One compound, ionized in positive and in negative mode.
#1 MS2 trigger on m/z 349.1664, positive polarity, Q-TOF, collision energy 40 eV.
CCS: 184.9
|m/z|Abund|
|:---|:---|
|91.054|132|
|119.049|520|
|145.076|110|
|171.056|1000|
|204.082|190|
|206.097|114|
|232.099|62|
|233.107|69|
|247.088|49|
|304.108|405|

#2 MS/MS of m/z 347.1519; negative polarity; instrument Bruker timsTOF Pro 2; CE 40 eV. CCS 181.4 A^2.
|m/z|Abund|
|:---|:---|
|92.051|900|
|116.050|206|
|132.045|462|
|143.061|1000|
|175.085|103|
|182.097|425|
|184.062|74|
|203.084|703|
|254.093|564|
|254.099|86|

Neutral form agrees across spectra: 348.1591 from 349.1664 as [M+H]+; 348.1592 from 347.1519 as [M-H]-.
Determine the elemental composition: C20H20N4O2
Main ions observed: from the [M-H]- precursor, 254.093 C14H12N3O2-, 203.084 C11H11N2O2-, 143.061 C9H7N2-, 132.045 C8H6NO-, 92.051 C6H6N-
Identify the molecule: N-{[3-(ethylcarbamoyl)phenyl]methyl}-1-phenyl-1H-imidazole-5-carboxamide
Any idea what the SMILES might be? CCNC(=O)c1cccc(CNC(=O)c2cncn2-c2ccccc2)c1
